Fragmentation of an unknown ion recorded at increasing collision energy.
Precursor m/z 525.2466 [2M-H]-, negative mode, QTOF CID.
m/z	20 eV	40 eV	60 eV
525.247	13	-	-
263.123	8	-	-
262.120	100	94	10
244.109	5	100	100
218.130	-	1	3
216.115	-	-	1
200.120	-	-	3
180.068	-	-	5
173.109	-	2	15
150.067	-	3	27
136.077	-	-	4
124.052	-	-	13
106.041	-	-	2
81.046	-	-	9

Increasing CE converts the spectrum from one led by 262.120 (C13H16N3O3-) to one led by 244.109 (C13H14N3O2-).
FORMULA	C13H17N3O3
SMILES	Cc1c[nH]nc1C(=O)NC1CC2CC(C(=O)O)CC21
